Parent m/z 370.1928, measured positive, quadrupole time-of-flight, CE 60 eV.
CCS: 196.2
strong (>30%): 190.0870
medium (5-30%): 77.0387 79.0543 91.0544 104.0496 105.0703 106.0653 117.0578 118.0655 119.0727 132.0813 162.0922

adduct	[M+H]+
formula	C21H24FN3O2
smiles	O=C(c1ccc(N2CCOCC2)cc1)N1CCN(c2ccccc2F)CC1
